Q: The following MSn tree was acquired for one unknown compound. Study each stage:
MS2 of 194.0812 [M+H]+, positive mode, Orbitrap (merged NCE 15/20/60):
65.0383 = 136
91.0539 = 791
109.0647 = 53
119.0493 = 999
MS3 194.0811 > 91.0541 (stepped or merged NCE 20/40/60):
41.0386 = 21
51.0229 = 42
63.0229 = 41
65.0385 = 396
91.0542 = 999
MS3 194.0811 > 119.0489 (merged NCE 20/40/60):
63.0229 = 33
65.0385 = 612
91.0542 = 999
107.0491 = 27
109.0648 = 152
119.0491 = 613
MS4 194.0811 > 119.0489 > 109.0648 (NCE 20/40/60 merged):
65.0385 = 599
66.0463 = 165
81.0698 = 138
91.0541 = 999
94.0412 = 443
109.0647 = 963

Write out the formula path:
C10H12NO3+ -(C3H5NO3)-> C7H7+
C10H12NO3+ -(C2H5NO2)-> C8H7O+
Q: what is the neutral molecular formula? C10H11NO3
Structure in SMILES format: Cc1ccccc1C(=O)NCC(=O)O
Annotated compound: 2-Methylhippuric acid
